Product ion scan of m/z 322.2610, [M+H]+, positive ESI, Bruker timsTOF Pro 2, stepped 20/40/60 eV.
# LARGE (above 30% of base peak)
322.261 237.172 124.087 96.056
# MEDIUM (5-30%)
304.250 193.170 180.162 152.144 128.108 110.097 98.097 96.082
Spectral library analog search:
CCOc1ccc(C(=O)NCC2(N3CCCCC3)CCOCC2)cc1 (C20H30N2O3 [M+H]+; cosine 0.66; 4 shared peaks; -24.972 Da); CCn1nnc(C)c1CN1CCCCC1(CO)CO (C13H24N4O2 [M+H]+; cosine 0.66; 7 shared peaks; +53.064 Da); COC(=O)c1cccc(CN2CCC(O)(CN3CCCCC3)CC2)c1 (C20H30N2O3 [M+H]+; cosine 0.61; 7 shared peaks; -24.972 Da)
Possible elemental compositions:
C14H32FN5O2 (-0.9 ppm), C15H36N3O2P (-2.5 ppm), C17H31N5O (+2.7 ppm), C16H35NO5 (+6.8 ppm), C14H35N5OS (-7.8 ppm); 6 CHNOPSFCl formulas within 10 ppm
Top-ranked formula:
C17H31N5O
Major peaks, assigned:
304.250 C17H30N5+, 237.172 C12H21N4O+, 193.170 C12H21N2+, 124.087 C6H10N3+, 96.056 C4H6N3+
Count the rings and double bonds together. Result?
5
Present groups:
alcohol; tertiary amine; piperidine
Give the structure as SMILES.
CCn1nnc(C)c1CN1CCC(O)(CN2CCCCC2)CC1
